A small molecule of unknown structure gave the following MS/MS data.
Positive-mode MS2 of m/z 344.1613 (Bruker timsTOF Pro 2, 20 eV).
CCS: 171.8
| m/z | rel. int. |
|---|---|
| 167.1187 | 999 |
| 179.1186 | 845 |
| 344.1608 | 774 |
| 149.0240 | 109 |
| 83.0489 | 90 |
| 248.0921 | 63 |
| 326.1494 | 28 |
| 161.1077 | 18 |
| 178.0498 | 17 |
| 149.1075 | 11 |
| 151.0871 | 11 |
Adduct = [M+H]+
Formula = C18H21N3O4
Smiles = CCn1nccc1C1OCCC1CNC(=O)c1cccc(C(=O)O)c1
